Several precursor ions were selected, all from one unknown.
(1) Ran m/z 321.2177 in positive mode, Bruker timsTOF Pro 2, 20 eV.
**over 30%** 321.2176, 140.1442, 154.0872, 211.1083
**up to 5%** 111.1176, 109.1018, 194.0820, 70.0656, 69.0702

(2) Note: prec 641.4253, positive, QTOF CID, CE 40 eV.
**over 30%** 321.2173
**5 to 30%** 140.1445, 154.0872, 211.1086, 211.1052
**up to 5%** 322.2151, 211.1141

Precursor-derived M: 320.2104 from 321.2177 as [M+H]+, 320.2090 from 641.4253 as [2M+H]+.
What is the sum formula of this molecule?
C18H28N2O3
Assigned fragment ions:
from the [2M+H]+ precursor, 321.2173 C18H29N2O3+; 211.1086 C10H15N2O3+; 154.0872 C8H12NO2+; 140.1445 C9H18N+
Suggested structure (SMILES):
COc1cc(NC(=O)CNC2CCC(C)C(C)C2)cc(OC)c1
